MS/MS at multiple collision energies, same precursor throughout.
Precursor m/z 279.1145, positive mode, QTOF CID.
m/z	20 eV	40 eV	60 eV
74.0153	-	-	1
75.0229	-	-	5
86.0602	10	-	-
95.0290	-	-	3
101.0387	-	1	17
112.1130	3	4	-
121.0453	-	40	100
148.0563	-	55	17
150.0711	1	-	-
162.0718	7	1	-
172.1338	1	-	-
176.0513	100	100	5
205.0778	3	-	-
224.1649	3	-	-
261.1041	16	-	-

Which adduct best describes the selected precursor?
[M+H]+
Molecular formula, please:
C14H15FN2O3
Any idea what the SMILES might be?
Cc1cc(F)cc2[nH]c(C(=O)NCC(C)C(=O)O)cc12
